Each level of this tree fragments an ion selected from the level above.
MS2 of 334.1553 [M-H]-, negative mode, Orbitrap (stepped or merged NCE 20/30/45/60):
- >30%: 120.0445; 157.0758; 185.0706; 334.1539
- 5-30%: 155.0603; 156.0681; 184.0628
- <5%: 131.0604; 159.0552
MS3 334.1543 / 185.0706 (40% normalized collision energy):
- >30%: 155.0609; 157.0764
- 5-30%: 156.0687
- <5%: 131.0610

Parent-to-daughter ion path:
C20H20N3O2-, minus C9H11NO gives C11H9N2O-
Chemical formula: C20H21N3O2
Putative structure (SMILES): [nH]1c(C2CC(=O)N(c3ccc(OCC)cc3)C2)nc2ccc(C)cc12
